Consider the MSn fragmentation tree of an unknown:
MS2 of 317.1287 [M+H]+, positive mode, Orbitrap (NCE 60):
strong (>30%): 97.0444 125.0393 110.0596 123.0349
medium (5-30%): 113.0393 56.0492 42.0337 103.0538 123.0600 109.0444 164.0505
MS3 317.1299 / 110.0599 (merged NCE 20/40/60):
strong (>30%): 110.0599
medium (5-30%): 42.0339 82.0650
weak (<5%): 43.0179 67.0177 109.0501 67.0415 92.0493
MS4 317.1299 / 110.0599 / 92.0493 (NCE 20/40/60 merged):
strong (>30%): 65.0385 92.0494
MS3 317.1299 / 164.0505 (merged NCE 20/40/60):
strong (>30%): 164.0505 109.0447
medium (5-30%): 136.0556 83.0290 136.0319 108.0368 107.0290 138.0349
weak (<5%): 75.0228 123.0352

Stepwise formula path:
C17H18FN2O3+, minus C11H10FNO2 gives C6H8NO+, minus H2O gives C6H6N+
C17H18FN2O3+, minus C8H11NO2 gives C9H7FNO+
Question: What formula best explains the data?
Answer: C17H17FN2O3
Question: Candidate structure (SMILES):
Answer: c1(C)cc(OC2CN(C(=O)COc3ccc(F)cc3)C2)ccn1
